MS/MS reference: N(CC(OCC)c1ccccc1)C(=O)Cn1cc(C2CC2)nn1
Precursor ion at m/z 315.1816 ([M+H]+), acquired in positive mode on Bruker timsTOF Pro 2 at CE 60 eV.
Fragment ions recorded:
intense at m/z 91.0548 [C7H7+], 103.0550 [C8H7+], 115.0551 [C9H7+], 117.0583 [C8H7N+].
moderate at m/z 77.0391 [C6H5+], 117.0707 [C9H9+], 120.0819 [C8H10N+], 130.0658 [C9H8N+].
